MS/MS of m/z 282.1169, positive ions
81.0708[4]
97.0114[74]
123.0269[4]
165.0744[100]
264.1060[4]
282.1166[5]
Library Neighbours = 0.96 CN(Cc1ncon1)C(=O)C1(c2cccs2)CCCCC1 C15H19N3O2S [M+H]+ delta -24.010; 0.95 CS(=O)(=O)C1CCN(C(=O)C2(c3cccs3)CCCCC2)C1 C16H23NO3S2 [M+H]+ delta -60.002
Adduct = [M+H]+
Formula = C14H19NO3S
Smiles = O=C(O)CCNC(=O)C1(c2cccs2)CCCCC1
Instrument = Bruker timsTOF Pro 2
Collision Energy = stepped 20/40/60 eV
Ccs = 162.1
